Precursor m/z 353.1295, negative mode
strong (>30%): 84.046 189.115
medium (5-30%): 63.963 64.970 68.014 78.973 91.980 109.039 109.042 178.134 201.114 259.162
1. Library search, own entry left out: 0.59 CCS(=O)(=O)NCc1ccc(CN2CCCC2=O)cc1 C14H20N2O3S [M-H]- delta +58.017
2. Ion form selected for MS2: [M-H]-
3. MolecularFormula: C15H22N4O4S
4. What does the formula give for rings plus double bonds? 7
5. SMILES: N(CC1CCOC1c1c(C)nn(C)c1C)S(=O)(=O)Cc1ccon1
6. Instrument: Bruker timsTOF Pro 2
7. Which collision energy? 40 eV
8. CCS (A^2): 182.7
